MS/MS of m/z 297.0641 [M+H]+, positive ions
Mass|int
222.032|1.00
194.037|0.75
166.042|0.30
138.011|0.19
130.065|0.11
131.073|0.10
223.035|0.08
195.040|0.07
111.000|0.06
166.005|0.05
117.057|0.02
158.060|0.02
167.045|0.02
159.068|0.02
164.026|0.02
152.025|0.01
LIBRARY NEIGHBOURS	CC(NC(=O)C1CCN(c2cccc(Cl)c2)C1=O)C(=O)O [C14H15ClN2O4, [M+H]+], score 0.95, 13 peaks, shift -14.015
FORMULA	C13H13ClN2O4
FRAGMENTS	222.032 C11H9ClNO2+, 194.037 C10H9ClNO+, 166.042 C9H9ClN+, 138.011 C7H5ClN+, 130.065 C9H8N+
SMILES	O=C(O)CNC(=O)C1CCN(c2cccc(Cl)c2)C1=O
INSTRUMENT	Bruker timsTOF Pro 2
COLLISION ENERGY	40 eV
CCS	167.3
